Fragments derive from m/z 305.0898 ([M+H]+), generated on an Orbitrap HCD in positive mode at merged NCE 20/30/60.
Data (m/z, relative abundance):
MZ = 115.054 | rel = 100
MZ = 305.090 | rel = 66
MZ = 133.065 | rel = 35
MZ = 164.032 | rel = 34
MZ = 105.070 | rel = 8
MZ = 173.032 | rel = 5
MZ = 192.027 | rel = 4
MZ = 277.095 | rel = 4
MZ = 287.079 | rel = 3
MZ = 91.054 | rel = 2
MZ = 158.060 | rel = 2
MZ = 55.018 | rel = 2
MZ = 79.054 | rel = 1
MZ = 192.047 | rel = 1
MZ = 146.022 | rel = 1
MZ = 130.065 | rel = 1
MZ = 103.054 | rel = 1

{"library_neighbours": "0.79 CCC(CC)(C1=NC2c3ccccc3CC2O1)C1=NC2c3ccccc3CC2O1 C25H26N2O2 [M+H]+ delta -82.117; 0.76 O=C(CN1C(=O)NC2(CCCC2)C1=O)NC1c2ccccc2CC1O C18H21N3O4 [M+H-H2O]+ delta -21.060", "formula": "C16H11F3N2O", "precursor_ion": "C16H12F3N2O+", "smiles": "FC(F)(F)c1ccc(C2=NC3c4ccccc4CC3O2)nc1"}
